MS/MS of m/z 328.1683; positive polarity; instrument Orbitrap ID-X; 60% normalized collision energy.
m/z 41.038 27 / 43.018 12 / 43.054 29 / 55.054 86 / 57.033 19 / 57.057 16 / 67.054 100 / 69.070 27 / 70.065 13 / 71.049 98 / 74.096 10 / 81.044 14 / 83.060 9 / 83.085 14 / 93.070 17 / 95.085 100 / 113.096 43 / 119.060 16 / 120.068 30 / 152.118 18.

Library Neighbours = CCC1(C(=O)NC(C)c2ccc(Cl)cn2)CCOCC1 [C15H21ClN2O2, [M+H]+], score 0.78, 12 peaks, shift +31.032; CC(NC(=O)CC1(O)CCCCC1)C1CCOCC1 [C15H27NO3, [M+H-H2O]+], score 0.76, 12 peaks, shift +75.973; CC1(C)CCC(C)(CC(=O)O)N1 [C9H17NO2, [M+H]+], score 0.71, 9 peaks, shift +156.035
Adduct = [M+H]+
Formula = C15H25N3O3S
Fragments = 120.068 C7H8N2+; 113.096 C7H13O+; 95.085 C7H11+; 71.049 C4H7O+; 69.070 C5H9+; 67.054 C5H7+; 55.054 C4H7+; 43.054 C3H7+
Rdbe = 5
Smiles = C1COCC(CCS(=O)(=O)N2CCCC(c3ccn[nH]3)C2)C1
